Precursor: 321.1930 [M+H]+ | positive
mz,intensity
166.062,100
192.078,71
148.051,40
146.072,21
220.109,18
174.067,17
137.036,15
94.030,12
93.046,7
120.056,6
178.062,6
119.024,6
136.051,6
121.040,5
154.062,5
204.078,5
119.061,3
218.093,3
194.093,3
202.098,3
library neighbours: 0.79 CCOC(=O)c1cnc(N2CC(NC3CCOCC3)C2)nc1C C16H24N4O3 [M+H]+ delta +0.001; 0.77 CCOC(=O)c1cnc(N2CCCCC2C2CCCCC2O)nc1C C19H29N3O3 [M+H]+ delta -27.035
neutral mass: 320.1848
formula: C16H24N4O3
fragments: 192.078 C9H10N3O2+; 166.062 C7H8N3O2+; 148.051 C7H6N3O+
rdbe: 7
smiles: CCOC(=O)c1cnc(N2CCC(NC(=O)CC)CC2)nc1C
instrument: Bruker timsTOF Pro 2
collision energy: 60 eV
ccs: 178.8
